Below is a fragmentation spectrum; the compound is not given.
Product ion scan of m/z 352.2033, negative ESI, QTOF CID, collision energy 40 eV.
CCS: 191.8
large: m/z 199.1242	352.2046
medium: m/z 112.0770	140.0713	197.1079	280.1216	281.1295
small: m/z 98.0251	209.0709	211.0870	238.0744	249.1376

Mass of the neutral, [M-H]- basis: 352.2033 + 1.0073 = 353.2106 Da
Against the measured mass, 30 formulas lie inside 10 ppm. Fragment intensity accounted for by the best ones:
C21H27N3O2 +0.7 ppm, 100%
C11H25F2N9O2 +1.8 ppm, 97%
C19H32NO3P -4.0 ppm, 100%
C20H32ClNO2 -4.5 ppm, 98%
C14H24FN9O +5.1 ppm, 92%
Tied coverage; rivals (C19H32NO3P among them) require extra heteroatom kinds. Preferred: C21H27N3O2, +0.7 ppm, RDBE 10.
Going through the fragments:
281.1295 C17H17N2O2-, loss of C4H9N
280.1216 C17H16N2O2-, loss of C4H10N
238.0744 C14H10N2O2-, loss of C7H16N
199.1242 C13H15N2-, loss of C8H11NO2
197.1079 C13H13N2-, loss of C8H13NO2
140.0713 C7H10NO2-, loss of C14H16N2
112.0770 C6H10NO-, loss of C15H16N2O
The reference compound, Cc1nc2ccccc2c(NC(=O)C2CC(=O)N(C(C)C)C2)c1C(C)C, has the formula C21H27N3O2.
